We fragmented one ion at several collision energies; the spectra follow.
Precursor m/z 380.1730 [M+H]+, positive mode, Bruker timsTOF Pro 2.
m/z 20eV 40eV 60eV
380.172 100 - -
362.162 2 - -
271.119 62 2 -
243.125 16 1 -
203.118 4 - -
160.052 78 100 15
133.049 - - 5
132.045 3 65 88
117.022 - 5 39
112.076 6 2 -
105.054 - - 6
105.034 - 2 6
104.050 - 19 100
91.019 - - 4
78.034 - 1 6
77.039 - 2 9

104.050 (C7H6N+) becomes the base peak at high energy, while 380.172 (C20H22N5O3+) holds that role at low energy.
Q: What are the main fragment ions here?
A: 271.119 C14H15N4O2+, 243.125 C13H15N4O+, 160.052 C8H6N3O+, 132.045 C8H6NO+, 104.050 C7H6N+
Q: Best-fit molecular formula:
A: C20H21N5O3
Q: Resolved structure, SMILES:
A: c1cc(C(=O)N2CCC(C(=O)Nc3ccccc3O)CC2)cc2nnn(C)c12
